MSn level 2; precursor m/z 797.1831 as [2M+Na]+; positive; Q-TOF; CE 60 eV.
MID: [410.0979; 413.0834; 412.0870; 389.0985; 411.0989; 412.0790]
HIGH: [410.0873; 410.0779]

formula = C17H17ClF3N3O2
